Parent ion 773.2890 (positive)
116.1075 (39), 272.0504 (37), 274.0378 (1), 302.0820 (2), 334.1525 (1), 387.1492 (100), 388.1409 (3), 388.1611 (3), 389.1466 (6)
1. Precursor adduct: [2M+H]+
2. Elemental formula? C19H22N4O3S
3. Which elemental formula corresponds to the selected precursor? C38H45N8O6S2+
4. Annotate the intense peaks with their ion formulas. 116.1075 C6H14NO+
5. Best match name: 3-[(3-ethyloxetan-3-yl)methyl]-1-[4-(2-oxo-1,2,3,4-tetrahydroquinolin-6-yl)-1,3-thiazol-2-yl]urea
6. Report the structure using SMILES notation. CCC1(CNC(=O)Nc2nc(-c3ccc4c(c3)CCC(=O)N4)cs2)COC1
7. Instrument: Bruker timsTOF Pro 2
8. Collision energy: 40 eV
